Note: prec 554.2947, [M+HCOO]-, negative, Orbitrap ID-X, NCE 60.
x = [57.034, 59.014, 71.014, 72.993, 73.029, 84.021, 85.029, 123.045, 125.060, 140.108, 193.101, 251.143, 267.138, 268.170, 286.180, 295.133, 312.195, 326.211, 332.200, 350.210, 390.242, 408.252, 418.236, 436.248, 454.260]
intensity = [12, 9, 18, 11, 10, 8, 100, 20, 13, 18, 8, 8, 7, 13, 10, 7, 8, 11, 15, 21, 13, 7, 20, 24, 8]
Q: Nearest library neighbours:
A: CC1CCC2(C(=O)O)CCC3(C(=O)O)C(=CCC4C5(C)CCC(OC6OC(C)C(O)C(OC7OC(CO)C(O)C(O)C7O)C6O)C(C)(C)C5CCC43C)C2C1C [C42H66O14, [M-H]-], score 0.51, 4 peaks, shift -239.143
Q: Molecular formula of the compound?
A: C27H43NO8
Q: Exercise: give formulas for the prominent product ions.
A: 436.248 C27H34NO4-, 140.108 C8H14NO-, 123.045 C7H7O2-, 85.029 C4H5O2-, 71.014 C3H3O2-
Q: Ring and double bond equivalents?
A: 7
Q: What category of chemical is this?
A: Steroids and steroid derivatives / Steroidal alkaloids
Q: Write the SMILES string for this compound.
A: CC1CCC2N(C1)CC1C(C(O)C(O)C3(O)C1CC14OC5(O)C(O)CCC1(C)C5CC(O)C34)C2(C)O
Q: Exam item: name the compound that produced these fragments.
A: Germine
Q: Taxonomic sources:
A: Veratrum dahuricum, Veratrum album and 2 more
